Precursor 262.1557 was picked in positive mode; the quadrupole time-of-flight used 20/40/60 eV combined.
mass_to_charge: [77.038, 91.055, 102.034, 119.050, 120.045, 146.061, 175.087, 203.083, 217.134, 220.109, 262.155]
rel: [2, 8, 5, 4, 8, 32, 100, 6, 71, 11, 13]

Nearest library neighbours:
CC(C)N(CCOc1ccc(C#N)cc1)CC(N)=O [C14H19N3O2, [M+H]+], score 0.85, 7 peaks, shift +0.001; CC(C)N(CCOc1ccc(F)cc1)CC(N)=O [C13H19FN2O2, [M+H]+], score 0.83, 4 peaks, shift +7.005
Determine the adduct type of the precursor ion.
[M+H]+
Give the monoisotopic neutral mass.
261.1477
Possible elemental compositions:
C7H19N9S (0.0 ppm), C14H19N3O2 (+2.7 ppm), C12H24NO3P (-3.7 ppm), C13H24ClNO2 (-4.3 ppm); 8 CHNOPSFCl formulas within 10 ppm
Q: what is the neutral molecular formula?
C14H19N3O2
For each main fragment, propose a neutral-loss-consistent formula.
220.109 C11H14N3O2+, 217.134 C13H17N2O+, 203.083 C11H11N2O2+, 175.087 C10H11N2O+, 146.061 C9H8NO+, 120.045 C7H6NO+, 102.034 C7H4N+, 91.055 C7H7+
Which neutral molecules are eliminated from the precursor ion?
C3H6 (propene) to 220.109; CH3NO (formamide (or NH3 + CO)) to 217.134
Structure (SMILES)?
C(CN(CC(N)=O)C(C)C)Oc1ccccc1C#N
So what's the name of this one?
2-{[2-(2-cyanophenoxy)ethyl](propan-2-yl)amino}acetamide
